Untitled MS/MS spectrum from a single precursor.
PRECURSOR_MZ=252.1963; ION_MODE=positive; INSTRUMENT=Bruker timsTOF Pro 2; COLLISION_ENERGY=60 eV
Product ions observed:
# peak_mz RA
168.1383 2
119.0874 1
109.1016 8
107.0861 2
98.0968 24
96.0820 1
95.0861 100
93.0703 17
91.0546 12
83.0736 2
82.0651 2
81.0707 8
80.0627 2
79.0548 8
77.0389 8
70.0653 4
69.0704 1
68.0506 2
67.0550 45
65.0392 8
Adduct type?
[M+H]+
Exact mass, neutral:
251.1885
Any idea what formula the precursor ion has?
C15H26NO2+
Major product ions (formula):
98.0968 C6H12N+; 95.0861 C7H11+; 67.0550 C5H7+
Mass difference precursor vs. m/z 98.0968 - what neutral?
C9H14O2
State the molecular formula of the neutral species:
C15H25NO2
Compute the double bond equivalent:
4
Identify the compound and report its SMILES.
CN(C(=O)CC1CC2CCC1C2)C1(CO)CCC1
Common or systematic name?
2-{bicyclo[2.2.1]heptan-2-yl}-N-[1-(hydroxymethyl)cyclobutyl]-N-methylacetamide
